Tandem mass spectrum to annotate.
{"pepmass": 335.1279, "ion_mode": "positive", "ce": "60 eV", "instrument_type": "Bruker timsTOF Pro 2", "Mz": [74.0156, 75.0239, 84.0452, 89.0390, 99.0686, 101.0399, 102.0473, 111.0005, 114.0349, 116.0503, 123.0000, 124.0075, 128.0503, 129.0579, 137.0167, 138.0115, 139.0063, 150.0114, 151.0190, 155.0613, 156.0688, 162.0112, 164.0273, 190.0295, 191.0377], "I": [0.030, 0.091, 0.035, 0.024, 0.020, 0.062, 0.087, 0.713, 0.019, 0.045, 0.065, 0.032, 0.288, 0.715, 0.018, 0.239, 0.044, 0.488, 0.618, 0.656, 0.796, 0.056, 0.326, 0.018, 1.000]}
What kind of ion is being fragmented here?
[M+H]+
Anyone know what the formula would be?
C16H19ClN4O2
Propose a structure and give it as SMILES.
Clc1ccc(-n2ccc(CN3CCOC(C)C3C(N)=O)n2)cc1
Known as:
(2R,3S)-4-{[1-(4-chlorophenyl)-1H-pyrazol-3-yl]methyl}-2-methylmorpholine-3-carboxamide
